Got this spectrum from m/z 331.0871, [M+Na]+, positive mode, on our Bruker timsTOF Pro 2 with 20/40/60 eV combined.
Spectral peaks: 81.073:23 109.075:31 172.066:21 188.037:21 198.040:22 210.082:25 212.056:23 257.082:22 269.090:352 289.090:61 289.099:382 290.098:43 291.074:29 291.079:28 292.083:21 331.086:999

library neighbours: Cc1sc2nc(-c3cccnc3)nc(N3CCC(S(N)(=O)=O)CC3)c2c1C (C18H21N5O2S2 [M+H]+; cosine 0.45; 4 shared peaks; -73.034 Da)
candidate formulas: C8H14F2N8OS (-0.2 ppm), C15H14F2N2O3 (+2.0 ppm), C20H17ClO (+3.5 ppm), C8H11F3N8O2 (+7.1 ppm), C15H17ClF4 (+7.8 ppm); 56 CHNOPSFCl formulas within 10 ppm
formula: C15H14F2N2O3
precursor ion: C15H14F2N2NaO3+
smiles: O=c1ccc(-c2ccc3c(c2)OCCCO3)nn1CC(F)F
